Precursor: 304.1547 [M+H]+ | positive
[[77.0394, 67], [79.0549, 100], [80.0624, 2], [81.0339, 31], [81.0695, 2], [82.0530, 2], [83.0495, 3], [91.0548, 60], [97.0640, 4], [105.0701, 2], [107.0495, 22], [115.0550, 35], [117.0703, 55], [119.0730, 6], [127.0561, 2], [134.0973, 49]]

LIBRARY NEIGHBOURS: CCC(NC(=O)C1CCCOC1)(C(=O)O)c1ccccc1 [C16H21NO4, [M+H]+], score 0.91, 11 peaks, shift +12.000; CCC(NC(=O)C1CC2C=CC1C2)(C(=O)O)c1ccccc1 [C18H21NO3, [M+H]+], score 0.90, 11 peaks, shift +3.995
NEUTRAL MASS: 303.1471
CANDIDATE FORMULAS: C17H21NO4 (+1.2 ppm), C18H22FNS (+5.7 ppm), C11H23F2NO6 (-6.3 ppm), C17H22ClN3 (-9.2 ppm); 23 CHNOPSFCl formulas within 10 ppm
FORMULA: C17H21NO4
FRAGMENTS: 134.0973 C9H12N+, 117.0703 C9H9+, 91.0548 C7H7+, 79.0549 C6H7+, 77.0394 C6H5+
DIAGNOSTIC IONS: 77.0394 = phenyl
SMILES: CCC(NC(=O)C1CC2CCC1O2)(C(=O)O)c1ccccc1
NAME: 2-({7-oxabicyclo[2.2.1]heptan-2-yl}formamido)-2-phenylbutanoic acid
INSTRUMENT: Bruker timsTOF Pro 2
COLLISION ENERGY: 60 eV
CCS: 168.2
